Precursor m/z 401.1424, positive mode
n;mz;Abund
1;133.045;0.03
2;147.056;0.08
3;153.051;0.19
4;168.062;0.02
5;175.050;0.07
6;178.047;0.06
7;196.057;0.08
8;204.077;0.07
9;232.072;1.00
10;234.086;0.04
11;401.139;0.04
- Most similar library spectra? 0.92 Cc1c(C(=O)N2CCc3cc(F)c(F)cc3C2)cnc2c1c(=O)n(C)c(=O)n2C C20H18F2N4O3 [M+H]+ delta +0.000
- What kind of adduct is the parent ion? [M+H]+
- Top-ranked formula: C20H18F2N4O3
- Parent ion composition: C20H19F2N4O3+
- Fragment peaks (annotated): 232.072 C11H10N3O3+, 204.077 C10H10N3O2+, 196.057 C10H8F2NO+, 175.050 C9H7N2O2+, 153.051 C9H7F2+
- Any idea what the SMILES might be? Cc1c(C(=O)N2CCc3c(F)ccc(F)c3C2)cnc2c1c(=O)n(C)c(=O)n2C
- Instrument: Bruker timsTOF Pro 2
- Collision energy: 40 eV
- CCS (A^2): 193.9
